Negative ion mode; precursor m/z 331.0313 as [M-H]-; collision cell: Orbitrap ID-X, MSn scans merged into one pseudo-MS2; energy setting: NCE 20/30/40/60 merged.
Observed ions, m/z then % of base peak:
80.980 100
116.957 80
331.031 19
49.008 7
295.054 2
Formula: C16H13ClN2O2S
Smiles: c1(-c2cc(NC(=O)c3ccc(Cl)s3)ccc2C)nc(C)co1
